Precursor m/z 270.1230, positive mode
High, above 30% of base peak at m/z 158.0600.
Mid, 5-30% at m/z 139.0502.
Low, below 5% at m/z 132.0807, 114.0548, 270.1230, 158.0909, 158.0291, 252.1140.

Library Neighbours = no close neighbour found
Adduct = [M+H]+
Candidate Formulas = C7H19N5O4S (-0.2 ppm), C10H16ClN7 (+0.6 ppm), C15H15N3O2 (-2.6 ppm); 8 CHNOPSFCl formulas within 5 ppm
Formula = C15H15N3O2
Smiles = Cc1ccc2[nH]c(C(=O)NCc3cc(C)on3)cc2c1
Instrument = Orbitrap ID-X
Collision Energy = 20% (normalized)
